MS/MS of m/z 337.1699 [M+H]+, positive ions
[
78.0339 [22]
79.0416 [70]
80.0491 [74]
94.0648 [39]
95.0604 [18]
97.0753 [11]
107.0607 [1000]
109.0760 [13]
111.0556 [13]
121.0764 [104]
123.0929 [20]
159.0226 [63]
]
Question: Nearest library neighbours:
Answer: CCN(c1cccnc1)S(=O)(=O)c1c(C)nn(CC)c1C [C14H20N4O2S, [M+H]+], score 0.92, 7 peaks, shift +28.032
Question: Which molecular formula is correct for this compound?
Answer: C16H24N4O2S
Question: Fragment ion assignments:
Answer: 159.0226 C5H7N2O2S+; 121.0764 C7H9N2+; 107.0607 C6H7N2+; 80.0491 C5H6N+; 79.0416 C5H5N+
Question: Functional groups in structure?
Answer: sulfonamide; pyridine; pyrazole
Question: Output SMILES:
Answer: CCN(c1ccncc1)S(=O)(=O)c1c(C)nn(CC(C)C)c1C
Question: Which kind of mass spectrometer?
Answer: Bruker timsTOF Pro 2
Question: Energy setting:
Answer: 60 eV
Question: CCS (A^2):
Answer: 180.5
